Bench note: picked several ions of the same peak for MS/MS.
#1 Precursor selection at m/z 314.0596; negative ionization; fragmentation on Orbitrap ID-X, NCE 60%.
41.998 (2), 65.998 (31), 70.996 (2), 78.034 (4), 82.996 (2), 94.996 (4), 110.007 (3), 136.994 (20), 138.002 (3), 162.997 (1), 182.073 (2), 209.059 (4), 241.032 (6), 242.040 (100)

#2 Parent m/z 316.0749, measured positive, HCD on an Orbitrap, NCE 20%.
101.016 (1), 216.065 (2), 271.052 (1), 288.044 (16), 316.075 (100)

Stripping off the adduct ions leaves 315.0669 from 314.0596 as [M-H]-; 315.0676 from 316.0749 as [M+H]+.
{"formula": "C15H13N3O3S", "fragments": "from the [M-H]- precursor, 242.040 C12H8N3OS-; 78.034 C5H4N-", "smiles": "CCOC(=O)c1sc2nc(-c3ccncc3)[nH]c(=O)c2c1C"}
